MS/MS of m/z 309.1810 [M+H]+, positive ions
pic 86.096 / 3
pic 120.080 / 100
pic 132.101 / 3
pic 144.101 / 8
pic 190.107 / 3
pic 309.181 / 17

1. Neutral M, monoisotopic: 308.1736
2. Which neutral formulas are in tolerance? C16H24N2O4 (+0.4 ppm), C19H23F3 (-4.7 ppm), C17H25FN2S (+4.8 ppm); 12 CHNOPSFCl formulas within 5 ppm
3. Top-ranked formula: C16H24N2O4
4. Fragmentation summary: 190.107 C8H16NO4+, 144.101 C7H14NO2+, 120.080 C8H10N+
5. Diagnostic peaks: 86.096 = leucine/isoleucine immonium
6. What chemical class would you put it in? Peptidomimetics / Hybrid peptides
7. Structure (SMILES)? CC(C)CC(NC(=O)C(O)C(N)Cc1ccccc1)C(=O)O
8. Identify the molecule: Bestatin
9. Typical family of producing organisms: Streptomycetaceae
10. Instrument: Orbitrap ID-X
11. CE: NCE 20
